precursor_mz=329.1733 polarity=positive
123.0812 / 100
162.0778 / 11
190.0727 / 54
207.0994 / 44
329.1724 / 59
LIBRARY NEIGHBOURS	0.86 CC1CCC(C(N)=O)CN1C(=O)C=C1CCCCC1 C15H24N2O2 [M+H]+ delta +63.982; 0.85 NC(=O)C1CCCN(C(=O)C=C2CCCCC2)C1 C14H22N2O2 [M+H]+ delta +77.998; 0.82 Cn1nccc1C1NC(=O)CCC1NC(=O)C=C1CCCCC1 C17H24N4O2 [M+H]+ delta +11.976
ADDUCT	[M+H]+
NEUTRAL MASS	328.1648
FORMULA	C16H20N6O2
SMILES	Cc1cc(C(C)NC(=O)CN(C)c2ncnc3nc[nH]c23)c(C)o1
INSTRUMENT	Bruker timsTOF Pro 2
COLLISION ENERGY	20 eV
CCS	182.6
